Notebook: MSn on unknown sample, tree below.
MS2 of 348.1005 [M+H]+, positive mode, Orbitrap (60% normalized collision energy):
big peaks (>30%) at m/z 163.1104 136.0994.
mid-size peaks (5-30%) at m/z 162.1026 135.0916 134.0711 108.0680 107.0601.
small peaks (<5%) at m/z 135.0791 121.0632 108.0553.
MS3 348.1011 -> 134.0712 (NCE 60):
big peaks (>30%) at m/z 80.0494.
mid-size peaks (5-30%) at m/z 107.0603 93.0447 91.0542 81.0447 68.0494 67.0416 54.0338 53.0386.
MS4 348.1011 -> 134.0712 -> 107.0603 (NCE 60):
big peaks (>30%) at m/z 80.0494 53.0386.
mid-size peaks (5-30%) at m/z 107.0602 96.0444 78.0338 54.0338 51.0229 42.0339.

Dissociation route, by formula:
C16H18N3O4S+ -(C9H10O4S)-> C7H8N3+ -(CHN)-> C6H7N2+
Neutral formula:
C16H17N3O4S
Propose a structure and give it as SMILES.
O=S(=O)(Nc1ccc(N2CCCC2)nc1)c1cccc2c1OCO2
